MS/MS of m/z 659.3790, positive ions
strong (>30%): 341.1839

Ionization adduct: [2M+Na]+. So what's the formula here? C18H26N2O3. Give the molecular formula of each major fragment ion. 341.1839 C18H26N2NaO3+. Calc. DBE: 7. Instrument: Bruker timsTOF Pro 2. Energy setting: 40 eV. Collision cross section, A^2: 273.8.
